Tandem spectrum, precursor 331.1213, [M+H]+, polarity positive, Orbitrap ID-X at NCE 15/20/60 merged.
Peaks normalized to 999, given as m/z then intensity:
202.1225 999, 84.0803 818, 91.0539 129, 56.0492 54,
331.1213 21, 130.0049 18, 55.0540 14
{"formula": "C18H19ClN2O2", "smiles": "C1CC(Oc2ccncc2Cl)CN(C(=O)Cc2ccccc2)C1"}
